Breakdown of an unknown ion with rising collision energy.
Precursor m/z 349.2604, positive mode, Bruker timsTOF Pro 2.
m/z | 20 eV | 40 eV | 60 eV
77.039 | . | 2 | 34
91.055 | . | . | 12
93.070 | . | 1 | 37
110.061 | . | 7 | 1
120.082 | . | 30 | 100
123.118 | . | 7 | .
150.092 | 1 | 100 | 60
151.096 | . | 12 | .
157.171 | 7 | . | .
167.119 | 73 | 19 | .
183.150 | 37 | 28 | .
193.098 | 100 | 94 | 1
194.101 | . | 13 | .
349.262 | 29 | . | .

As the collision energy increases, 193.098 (C10H13N2O2+) gives way to 120.082 (C8H10N+) as the dominant ion.
{"adduct": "[M+H]+", "formula": "C19H32N4O2", "smiles": "COc1c(C)cnc(CNC(=O)NC2CC(C)(C)NC(C)(C)C2)c1C"}
